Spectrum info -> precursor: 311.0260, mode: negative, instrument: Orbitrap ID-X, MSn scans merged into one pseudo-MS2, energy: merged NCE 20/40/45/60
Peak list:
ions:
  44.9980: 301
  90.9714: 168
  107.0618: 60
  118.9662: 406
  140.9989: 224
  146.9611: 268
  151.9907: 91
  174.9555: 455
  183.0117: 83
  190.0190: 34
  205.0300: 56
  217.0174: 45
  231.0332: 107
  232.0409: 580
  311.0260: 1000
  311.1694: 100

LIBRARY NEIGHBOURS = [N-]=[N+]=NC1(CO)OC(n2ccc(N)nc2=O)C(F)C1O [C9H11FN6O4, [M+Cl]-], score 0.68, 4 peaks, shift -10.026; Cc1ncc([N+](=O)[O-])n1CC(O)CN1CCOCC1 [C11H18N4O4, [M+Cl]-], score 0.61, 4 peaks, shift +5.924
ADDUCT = [M-H]-
NEUTRAL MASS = 312.0335
FORMULA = C13H13ClN2O3S
SMILES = COc1cc(S(=O)(=O)Nc2cccc(C)n2)ccc1Cl
